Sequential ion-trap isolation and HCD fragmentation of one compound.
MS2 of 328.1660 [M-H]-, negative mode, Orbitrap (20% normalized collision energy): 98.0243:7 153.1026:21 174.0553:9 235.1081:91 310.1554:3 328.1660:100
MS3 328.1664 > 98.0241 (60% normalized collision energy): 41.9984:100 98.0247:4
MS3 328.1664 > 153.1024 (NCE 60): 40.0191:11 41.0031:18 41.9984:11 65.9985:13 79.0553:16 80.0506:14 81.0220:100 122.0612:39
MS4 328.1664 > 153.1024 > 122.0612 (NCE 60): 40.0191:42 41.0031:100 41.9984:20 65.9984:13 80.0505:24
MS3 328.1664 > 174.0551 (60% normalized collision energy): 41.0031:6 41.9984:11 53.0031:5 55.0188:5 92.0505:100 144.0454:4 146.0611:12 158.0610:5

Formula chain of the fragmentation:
C18H22N3O3- -(C14H18N2O)-> C4H4NO2-
C18H22N3O3- -(C10H9NO2)-> C8H13N2O- -(CH5N)-> C7H8NO-
C18H22N3O3- -(C8H14N2O)-> C10H8NO2-
Molecular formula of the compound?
C18H23N3O3
Any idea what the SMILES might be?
CC1(C)CC(=O)CC(=NNC(=O)CCC(=O)Nc2ccccc2)C1
